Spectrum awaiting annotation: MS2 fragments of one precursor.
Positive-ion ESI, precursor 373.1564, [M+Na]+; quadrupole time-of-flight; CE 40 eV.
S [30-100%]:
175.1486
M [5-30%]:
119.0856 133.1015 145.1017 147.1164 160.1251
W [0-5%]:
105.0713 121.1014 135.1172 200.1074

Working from [M+Na]+: M = 373.1564 - 22.9892 = 350.1672 Da.
A 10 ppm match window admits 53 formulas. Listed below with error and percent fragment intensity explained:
C18H24ClFN4 -0.5 ppm, 100%
C16H20F2N6O +1.5 ppm, 100%
C18H26N2O3S +2.2 ppm, 100%
C19H19FN6 +4.7 ppm, 100%
C16H23FN6S -4.9 ppm, 100%
The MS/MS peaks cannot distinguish C18H26N2O3S from C19H19FN6. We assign C18H26N2O3S (+2.2 ppm error, RDBE 7).
Sub-formulas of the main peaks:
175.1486 C13H19+, loss of C5H7N2NaO3S
160.1251 C12H16+, loss of C6H10N2NaO3S
147.1164 C11H15+, loss of C7H11N2NaO3S
145.1017 C11H13+, loss of C7H13N2NaO3S
121.1014 C9H13+, loss of C9H13N2NaO3S
119.0856 C9H11+, loss of C9H15N2NaO3S
Fragment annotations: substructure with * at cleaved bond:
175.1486 *Cc1c(C)cc(C(C)(C)C)cc1C
160.1251 *c1c(C)cc(C(C)(C)C)cc1C
121.1014 *Cc1c(C)cc(*)cc1C
119.0856 *Cc1c(C)cc(*)cc1C
Our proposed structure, Cc1nnc(C(C)S(=O)(=O)Cc2c(C)cc(C(C)(C)C)cc2C)o1, matches the formula C18H26N2O3S.
